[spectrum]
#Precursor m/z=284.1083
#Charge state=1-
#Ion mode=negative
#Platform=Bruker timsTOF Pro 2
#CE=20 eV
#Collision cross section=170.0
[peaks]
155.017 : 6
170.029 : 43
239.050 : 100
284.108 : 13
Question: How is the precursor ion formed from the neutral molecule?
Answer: [M-H]-
Question: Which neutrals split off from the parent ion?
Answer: C2H7N (dimethylamine or ethylamine) to 239.050
Question: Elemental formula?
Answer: C12H19N3O3S
Question: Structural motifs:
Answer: sulfonamide, urea, benzene ring
Question: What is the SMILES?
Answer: Cc1ccccc1S(=O)(=O)NCCNC(=O)N(C)C
